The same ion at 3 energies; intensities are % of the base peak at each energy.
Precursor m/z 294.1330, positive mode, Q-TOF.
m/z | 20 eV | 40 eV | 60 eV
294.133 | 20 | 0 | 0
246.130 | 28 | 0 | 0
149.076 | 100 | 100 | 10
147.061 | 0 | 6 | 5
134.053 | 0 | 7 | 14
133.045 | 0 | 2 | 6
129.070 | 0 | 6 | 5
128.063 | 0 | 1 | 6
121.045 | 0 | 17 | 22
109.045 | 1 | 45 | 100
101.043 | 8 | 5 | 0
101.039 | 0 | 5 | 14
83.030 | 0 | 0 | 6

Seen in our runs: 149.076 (C10H10F+) tops the low-energy scan, 109.045 (C7H6F+) tops the high-energy scan.
Which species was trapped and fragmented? [M+H-H2O]+
Which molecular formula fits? C16H22FNO2S
Any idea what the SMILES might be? CSCC(C)(O)CNC(=O)C1(c2cccc(F)c2)CCC1
